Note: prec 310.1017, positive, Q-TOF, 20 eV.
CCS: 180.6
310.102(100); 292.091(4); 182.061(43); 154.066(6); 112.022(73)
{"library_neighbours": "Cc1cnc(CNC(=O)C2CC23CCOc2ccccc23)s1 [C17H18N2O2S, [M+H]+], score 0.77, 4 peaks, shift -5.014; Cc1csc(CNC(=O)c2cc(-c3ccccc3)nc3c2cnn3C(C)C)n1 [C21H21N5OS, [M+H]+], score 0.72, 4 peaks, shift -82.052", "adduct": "[M+H]+", "candidate_formulas": "C9H17ClFN7S (+1.8 ppm), C17H15N3OS (+2.7 ppm), C11H15ClF3N5 (-7.7 ppm), C14H11N7O2 (-9.7 ppm); 48 CHNOPSFCl formulas within 10 ppm", "formula": "C17H15N3OS", "fragments": "182.061 C12H8NO+; 154.066 C11H8N+; 112.022 C5H6NS+", "smiles": "Cc1nc(CNC(=O)c2cncc(-c3ccccc3)c2)cs1", "name": "N-[(2-methyl-1,3-thiazol-4-yl)methyl]-5-phenylpyridine-3-carboxamide"}
